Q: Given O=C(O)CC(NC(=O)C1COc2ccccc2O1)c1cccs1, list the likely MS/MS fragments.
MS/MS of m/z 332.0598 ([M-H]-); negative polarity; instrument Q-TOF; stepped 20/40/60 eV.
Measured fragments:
92.0508 3
108.0216 9 C6H4O2-
108.0455 14
109.0297 100 C6H5O2-
118.0294 7 C7H4NO-
120.0449 5 C7H6NO-
126.0376 4 C6H8NS-
134.0241 4 C7H4NO2-
135.0449 31 C8H7O2-
148.0406 7 C8H6NO2-
150.0560 5 C8H8NO2-
153.0016 8 C7H5O2S-
170.0282 62 C7H8NO2S-
178.0511 66 C9H8NO3-
332.0613 53 C16H14NO5S-
Collision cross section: 179.0
